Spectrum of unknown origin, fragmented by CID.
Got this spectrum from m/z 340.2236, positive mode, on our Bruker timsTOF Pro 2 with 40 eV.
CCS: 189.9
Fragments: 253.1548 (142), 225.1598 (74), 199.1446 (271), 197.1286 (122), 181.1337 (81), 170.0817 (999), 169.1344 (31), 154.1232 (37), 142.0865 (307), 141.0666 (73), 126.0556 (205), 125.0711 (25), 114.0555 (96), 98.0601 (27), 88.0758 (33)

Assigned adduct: [M+H]+. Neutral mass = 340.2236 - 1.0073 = 339.2163 Da.
Only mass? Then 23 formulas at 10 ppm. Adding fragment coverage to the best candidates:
C17H29N3O4 +1.5 ppm, 91%
C15H31F2N3OS +2.2 ppm, 50%
C13H25N9O2 +9.4 ppm, 60%
C17H29N3O4 explains the most fragment signal, so it is taken as the formula (+1.5 ppm, 5 rings plus double bonds).
Main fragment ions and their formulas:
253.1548 C13H21N2O3+, loss of morpholine (C4H9NO)
199.1446 C10H19N2O2+, loss of C7H11NO2
170.0817 C8H12NO3+, loss of C9H18N2O
142.0865 C7H12NO2+, loss of C10H18N2O2
126.0556 C6H8NO2+, loss of C11H22N2O2
Fragment-to-structure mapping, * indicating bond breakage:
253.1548 *C(=O)CCC(=O)N1CCN(CC(C)C)C(=O)C1C
199.1446 *C(=O)N1CCN(CC(C)C)C(=O)C1C
170.0817 *C(=O)CCC(=O)N1CCOCC1
142.0865 *CCC(=O)N1CCOCC1
Compound: C(=O)(CCC(=O)N1CCN(CC(C)C)C(=O)C1C)N1CCOCC1; Formula: C17H29N3O4
Stereo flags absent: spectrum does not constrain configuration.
